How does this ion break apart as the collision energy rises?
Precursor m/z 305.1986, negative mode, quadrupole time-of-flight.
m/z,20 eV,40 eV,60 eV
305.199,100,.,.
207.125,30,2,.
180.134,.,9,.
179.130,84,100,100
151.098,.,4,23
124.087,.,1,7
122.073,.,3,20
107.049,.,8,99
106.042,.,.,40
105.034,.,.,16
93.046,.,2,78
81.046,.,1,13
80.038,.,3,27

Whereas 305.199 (C16H25N4O2-) is the most intense fragment under gentle conditions, 179.130 (C9H15N4-) prevails under harsh ones.
{"adduct": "[M-H]-", "fragments": "207.125 C10H15N4O-; 179.130 C9H15N4-; 151.098 C7H11N4-; 122.073 C6H8N3-; 107.049 C7H7O-; 106.042 C5H4N3-; 105.034 C7H5O-; 93.046 C5H5N2-", "formula": "C16H26N4O2", "smiles": "CCN1CCN(C(=O)C2(O)CCCCC2)CC1c1ncc[nH]1"}
